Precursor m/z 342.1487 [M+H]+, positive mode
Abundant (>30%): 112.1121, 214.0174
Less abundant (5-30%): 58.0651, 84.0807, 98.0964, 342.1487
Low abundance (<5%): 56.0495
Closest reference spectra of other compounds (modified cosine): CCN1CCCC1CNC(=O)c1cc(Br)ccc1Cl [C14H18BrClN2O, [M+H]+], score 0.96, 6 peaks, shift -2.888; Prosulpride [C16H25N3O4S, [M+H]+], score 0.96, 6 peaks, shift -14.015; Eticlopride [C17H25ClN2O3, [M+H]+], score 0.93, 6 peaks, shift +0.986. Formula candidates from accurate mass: C13H17F2N7O2 (+0.7 ppm), C15H23N3O4S (+1.5 ppm), C13H25F2N3OS2 (+2.1 ppm), C10H24ClN7O2S (+4.0 ppm); 29 CHNOPSFCl formulas within 5 ppm. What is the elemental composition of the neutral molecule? C15H23N3O4S. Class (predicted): Benzenoids > Benzene and substituted derivatives > Benzenesulfonamides. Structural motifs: amide; methoxy; tertiary amine; sulfonamide; benzene ring; pyrrolidine. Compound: Levosulpiride. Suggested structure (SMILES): COc1ccc(S(N)(=O)=O)cc1C(=O)NCC1CCCN1CC. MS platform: Orbitrap ID-X. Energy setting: 45% (normalized).
